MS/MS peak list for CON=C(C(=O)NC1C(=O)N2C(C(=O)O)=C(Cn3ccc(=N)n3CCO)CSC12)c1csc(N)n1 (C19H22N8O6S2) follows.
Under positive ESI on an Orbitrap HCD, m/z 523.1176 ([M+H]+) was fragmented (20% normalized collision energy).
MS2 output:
mz:112.0215 ab:43 [C5H6NS+]
mz:126.0119 ab:20 [C4H4N3S+]
mz:128.0817 ab:999 [C5H10N3O+]
mz:139.0324 ab:70
mz:152.0163 ab:28 [C7H6NOS+]
mz:156.0225 ab:45 [C5H6N3OS+]
mz:167.0273 ab:198 [C7H7N2OS+]
mz:211.0284 ab:22 [C7H7N4O2S+]
mz:241.0387 ab:82 [C8H9N4O3S+]
mz:249.0262 ab:24
mz:277.0199 ab:32
mz:277.0453 ab:52
mz:293.0399 ab:26
mz:324.0580 ab:180 [C12H14N5O2S2+]
mz:368.0473 ab:21 [C13H14N5O4S2+]
mz:396.0427 ab:50 [C14H14N5O5S2+]
